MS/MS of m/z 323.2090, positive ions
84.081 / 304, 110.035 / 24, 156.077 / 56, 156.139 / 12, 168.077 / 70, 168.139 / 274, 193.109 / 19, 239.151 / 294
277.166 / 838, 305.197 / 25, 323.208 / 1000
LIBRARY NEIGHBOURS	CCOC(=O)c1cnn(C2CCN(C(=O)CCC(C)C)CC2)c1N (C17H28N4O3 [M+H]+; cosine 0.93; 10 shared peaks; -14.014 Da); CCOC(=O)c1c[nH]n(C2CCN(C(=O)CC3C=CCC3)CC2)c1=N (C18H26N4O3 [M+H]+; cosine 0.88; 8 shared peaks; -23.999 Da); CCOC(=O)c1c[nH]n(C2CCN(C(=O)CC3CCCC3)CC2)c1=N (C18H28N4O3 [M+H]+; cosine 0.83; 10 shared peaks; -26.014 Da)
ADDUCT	[M+H]+
CANDIDATE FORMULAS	C13H27FN4O4 (+0.3 ppm), C16H26N4O3 (+3.8 ppm), C10H27N8O2P (+7.0 ppm), C13H28ClFN6 (-9.6 ppm); 18 CHNOPSFCl formulas within 10 ppm
FORMULA	C16H26N4O3
FRAGMENTS	277.166 C14H21N4O2+, 239.151 C11H19N4O2+, 168.139 C10H18NO+, 168.077 C7H10N3O2+, 156.077 C6H10N3O2+, 84.081 C5H10N+
DIAGNOSTIC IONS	84.081 = tetrahydropyridinium (piperidine type)
NAME	ethyl 3-imino-2-(1-pentanoylpiperidin-4-yl)-2,3-dihydro-1H-pyrazole-4-carboxylate
SMILES	C(=O)(OCC)c1c[nH]n(C2CCN(C(=O)CCCC)CC2)c1=N
INSTRUMENT	Bruker timsTOF Pro 2
COLLISION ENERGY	20 eV
CCS	177.7
